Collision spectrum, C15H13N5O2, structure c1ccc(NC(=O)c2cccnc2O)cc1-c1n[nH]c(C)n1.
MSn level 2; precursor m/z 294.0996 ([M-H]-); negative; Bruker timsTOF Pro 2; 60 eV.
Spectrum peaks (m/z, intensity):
206.072(18); 199.063(15) = C10H7N4O-; 192.056(16); 173.083(100) = C9H9N4-; 156.033(10); 146.072(6) = C8H8N3-; 130.053(81); 119.025(21) = C6H3N2O-; 117.046(13); 115.030(18)
103.042(18) = C7H5N-; 94.029(38) = C5H4NO-
CCS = 182.6
